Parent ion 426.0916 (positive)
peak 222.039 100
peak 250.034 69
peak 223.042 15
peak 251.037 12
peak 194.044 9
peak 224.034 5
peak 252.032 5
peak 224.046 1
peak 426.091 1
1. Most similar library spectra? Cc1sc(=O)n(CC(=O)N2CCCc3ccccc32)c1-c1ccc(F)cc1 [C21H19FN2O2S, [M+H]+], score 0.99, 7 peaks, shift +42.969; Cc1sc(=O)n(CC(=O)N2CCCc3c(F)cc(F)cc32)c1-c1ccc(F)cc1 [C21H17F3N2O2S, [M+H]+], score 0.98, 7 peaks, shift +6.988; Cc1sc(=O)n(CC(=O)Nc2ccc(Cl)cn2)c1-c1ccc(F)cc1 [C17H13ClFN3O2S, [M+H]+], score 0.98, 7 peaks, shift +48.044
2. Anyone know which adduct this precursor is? [M+H]+
3. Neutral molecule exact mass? 425.0846
4. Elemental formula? C21H16FN3O4S
5. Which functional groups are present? amide, imide, benzene ring, thiazole, aryl fluoride
6. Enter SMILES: Cc1sc(=O)n(CC(=O)Nc2ccc3c(c2)C(=O)N(C)C3=O)c1-c1ccc(F)cc1
7. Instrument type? Bruker timsTOF Pro 2
8. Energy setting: 20 eV
9. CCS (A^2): 187.6
